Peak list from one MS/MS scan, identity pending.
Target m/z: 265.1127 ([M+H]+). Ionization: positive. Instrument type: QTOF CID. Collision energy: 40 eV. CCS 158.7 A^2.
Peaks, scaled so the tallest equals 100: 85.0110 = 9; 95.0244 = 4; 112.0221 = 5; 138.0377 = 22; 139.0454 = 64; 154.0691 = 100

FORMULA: C12H16N4OS
SMILES: CC(C)c1nc(C(C)NC(=O)c2cc[nH]n2)cs1
